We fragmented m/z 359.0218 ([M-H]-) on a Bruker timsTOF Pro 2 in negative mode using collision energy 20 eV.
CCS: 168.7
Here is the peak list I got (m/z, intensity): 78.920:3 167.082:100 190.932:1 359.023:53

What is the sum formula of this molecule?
C14H15BrF2N2O2
Which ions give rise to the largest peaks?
167.082 C8H11N2O2-; 78.920 Br-
If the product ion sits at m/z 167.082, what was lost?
C6H3BrF2
Which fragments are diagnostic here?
78.920 = bromide
Determine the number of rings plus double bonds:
7
Predicted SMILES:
NC(=O)C1CCCCC1NC(=O)c1cc(F)c(F)cc1Br
